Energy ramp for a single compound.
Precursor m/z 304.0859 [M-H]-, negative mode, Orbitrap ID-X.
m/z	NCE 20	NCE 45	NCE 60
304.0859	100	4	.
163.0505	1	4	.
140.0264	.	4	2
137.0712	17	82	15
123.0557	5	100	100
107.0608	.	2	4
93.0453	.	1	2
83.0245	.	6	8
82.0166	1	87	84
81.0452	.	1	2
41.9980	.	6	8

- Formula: C15H16ClN3O2
- Structure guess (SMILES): Cc1ccc(NC(=O)Cn2cnc(C)c(C)c2=O)cc1Cl
